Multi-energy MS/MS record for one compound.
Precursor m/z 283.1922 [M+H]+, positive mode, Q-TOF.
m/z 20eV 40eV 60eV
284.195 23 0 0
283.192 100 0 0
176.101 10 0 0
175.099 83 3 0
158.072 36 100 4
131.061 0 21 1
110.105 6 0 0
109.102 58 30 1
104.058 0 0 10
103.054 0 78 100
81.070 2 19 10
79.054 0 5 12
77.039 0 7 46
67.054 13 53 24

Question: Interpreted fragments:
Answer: 175.099 C9H11N4+, 158.072 C9H8N3+, 109.102 C8H13+, 81.070 C6H9+, 79.054 C6H7+, 77.039 C6H5+, 67.054 C5H7+
Question: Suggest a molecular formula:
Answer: C17H22N4
Question: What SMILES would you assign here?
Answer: c1ccc(-n2cnc(CNC3CCC4(CC3)CC4)n2)cc1
Question: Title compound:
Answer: N-[(1-phenyl-1H-1,2,4-triazol-3-yl)methyl]spiro[2.5]octan-6-amine
